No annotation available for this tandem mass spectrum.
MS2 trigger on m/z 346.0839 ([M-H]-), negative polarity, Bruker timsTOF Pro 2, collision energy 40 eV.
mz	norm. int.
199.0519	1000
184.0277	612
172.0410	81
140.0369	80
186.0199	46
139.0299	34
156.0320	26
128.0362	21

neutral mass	347.0906
precursor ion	C19H12N3O4-
fragments	199.0519 C11H7N2O2-, 186.0199 C10H4NO3-, 184.0277 C10H4N2O2-, 172.0410 C10H6NO2-, 139.0299 C9H3N2-
formula	C19H13N3O4
rdbe	15
groups	amide, imide, benzene ring
smiles	CN1C(=O)c2ccc(NC(=O)c3cc(-c4ccccc4)no3)cc2C1=O
